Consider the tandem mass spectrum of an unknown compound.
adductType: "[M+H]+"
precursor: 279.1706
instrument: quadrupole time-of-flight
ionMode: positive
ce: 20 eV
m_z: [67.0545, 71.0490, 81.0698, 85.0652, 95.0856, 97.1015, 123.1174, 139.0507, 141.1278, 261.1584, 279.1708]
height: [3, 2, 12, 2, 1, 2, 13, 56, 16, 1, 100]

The [M+H]+ assignment implies a neutral mass of 279.1706 - 1.0073 = 278.1633 Da.
There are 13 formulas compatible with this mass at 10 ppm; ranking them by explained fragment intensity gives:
C15H22N2O3 +1.0 ppm, 99%
C10H23ClN6O +4.1 ppm, 99%
C9H23N6O2P +4.7 ppm, 48%
C13H21F3N2O +9.8 ppm, 48%
Rather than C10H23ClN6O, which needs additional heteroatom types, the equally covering C15H22N2O3 is selected (+1.0 ppm, RDBE 6).
So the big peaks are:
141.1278 C9H17O+, loss of C6H6N2O2
139.0507 C6H7N2O2+, loss of C9H16O
123.1174 C9H15+, loss of C6H8N2O3
81.0698 C6H9+, loss of C9H14N2O3
Fragments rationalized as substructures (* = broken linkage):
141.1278 *C1CCCOC1CC(C)C
139.0507 *NC(=O)c1cc[nH]c(=O)c1
What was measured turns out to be CC(C)CC1OCCCC1NC(=O)c1cc[nH]c(=O)c1, i.e. C15H22N2O3.
